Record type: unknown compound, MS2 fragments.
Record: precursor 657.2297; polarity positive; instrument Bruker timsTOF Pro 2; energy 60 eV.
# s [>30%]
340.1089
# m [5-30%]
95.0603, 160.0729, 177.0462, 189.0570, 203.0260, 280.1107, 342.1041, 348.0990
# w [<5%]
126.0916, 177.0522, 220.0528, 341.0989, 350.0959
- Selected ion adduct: [2M+Na]+
- MolecularFormula: C16H19N3O2S
- Proposed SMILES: O=C(NCc1csc(C2CC2)n1)NC1CCCc2occc21
